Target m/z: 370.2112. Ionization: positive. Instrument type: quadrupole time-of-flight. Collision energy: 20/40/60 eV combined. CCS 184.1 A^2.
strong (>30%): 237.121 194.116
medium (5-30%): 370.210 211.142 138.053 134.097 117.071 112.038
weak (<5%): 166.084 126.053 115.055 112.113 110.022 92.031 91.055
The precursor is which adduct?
[M+H]+
What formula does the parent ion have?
C19H27F3N3O+
Main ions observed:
237.121 C10H16F3N2O+; 211.142 C9H18F3N2+; 194.116 C9H15F3N+; 166.084 C7H11F3N+; 138.053 C5H7F3N+; 126.053 C4H7F3N+; 112.038 C3H5F3N+
Top-ranked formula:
C19H26F3N3O
Top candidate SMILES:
O=C(NCCC1CCN(CC(F)(F)F)CC1)NC1Cc2ccccc2C1
Which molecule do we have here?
3-(2,3-dihydro-1H-inden-2-yl)-1-{2-[1-(2,2,2-trifluoroethyl)piperidin-4-yl]ethyl}urea
